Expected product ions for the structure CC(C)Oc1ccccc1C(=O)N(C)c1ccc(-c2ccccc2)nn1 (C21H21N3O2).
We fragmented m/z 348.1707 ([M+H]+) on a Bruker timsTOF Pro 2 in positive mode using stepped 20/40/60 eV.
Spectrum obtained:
- High: 163.0759 [C10H11O2+] / 121.0288 [C7H5O2+]
- Mid: 348.1713 [C21H22N3O2+] / 186.1031 [C11H12N3+] / 176.1075 [C11H14NO+] / 145.0652 [C10H9O+] / 134.0605 [C8H8NO+] / 93.0338 [C6H5O+]
Collision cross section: 186.2
